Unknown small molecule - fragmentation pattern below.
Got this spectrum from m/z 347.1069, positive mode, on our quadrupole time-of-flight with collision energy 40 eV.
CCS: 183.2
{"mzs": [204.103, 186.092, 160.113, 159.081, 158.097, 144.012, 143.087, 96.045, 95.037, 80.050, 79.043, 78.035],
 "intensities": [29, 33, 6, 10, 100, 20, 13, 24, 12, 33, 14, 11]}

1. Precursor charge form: [M+H]+
2. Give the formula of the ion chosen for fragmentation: C17H19N2O4S+
3. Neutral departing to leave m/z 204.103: C5H5NO2S
4. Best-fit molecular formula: C17H18N2O4S
5. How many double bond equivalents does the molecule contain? 10
6. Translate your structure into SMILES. Cc1cccc(C2CN(S(=O)(=O)c3cccnc3)CC2C(=O)O)c1
